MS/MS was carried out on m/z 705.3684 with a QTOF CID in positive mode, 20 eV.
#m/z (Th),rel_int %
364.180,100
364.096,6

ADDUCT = [2M+Na]+
FORMULA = C20H24FN3O
FRAGMENTS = 364.180 C20H24FN3NaO+
